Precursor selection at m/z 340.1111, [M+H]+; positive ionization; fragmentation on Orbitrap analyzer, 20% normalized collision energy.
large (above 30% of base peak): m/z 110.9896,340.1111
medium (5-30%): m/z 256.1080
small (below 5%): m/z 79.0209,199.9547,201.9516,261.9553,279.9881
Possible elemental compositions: C8H21ClF2N5O3P (-0.1 ppm), C18H17N3O2S (-1.0 ppm), C15H15F2N3O4 (+2.2 ppm); 36 CHNOPSFCl formulas within 5 ppm. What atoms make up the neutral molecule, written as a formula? C18H17N3O2S. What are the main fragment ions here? 256.1080 C14H14N3O2+, 110.9896 C5H3OS+. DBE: 12. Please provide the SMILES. C1(c2ccccc2)CN(C(=O)c2cccs2)CC1c1nc(C)no1.
